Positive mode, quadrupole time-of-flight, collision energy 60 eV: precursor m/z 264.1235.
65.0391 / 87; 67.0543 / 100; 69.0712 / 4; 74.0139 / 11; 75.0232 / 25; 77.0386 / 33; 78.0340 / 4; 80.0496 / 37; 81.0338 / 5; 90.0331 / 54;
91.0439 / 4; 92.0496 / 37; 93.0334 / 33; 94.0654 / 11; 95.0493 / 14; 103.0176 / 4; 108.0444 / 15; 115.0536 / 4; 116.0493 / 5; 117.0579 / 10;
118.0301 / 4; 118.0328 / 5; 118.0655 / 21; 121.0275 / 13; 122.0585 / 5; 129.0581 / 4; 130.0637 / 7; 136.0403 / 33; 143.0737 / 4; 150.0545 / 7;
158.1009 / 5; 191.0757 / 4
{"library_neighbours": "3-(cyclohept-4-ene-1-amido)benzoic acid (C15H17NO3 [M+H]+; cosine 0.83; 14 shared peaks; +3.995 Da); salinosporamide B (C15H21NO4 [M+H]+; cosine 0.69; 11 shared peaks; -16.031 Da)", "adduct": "[M+H]+", "formula": "C14H17NO4", "groups": "carboxylic acid, amide, methoxy, benzene ring", "smiles": "C(=O)(Nc1cccc(C(=O)O)c1)C1(COC)CCC1"}
